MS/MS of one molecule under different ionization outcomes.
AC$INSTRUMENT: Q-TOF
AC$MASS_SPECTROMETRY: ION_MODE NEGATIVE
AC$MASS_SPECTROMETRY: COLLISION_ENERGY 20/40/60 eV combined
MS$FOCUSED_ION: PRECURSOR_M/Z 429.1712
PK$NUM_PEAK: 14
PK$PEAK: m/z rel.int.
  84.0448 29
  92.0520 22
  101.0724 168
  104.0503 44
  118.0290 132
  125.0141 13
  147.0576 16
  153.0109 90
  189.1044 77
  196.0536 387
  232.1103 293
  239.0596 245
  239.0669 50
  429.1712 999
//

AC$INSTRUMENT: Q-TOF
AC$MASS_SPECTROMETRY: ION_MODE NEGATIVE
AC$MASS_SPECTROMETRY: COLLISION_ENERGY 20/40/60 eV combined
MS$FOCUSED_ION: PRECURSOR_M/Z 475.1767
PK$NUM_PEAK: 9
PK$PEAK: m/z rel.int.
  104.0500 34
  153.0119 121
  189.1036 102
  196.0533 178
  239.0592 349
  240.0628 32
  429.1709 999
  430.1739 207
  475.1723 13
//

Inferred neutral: 430.1785 from 429.1712 as [M-H]-, 430.1785 from 475.1767 as [M+HCOO]-
- Write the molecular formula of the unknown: C22H27ClN4O3
- What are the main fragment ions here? from the [M+HCOO]- precursor, 429.1709 C22H26ClN4O3-; 239.0592 C11H12ClN2O2-; 196.0533 C10H11ClNO-; 189.1036 C11H13N2O-; 153.0119 C8H6ClO-
- Inferred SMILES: c1ccc(Cl)c(C2CN(C(=O)NCc3ccc(NC(=O)NC(C)C)cc3)CCO2)c1
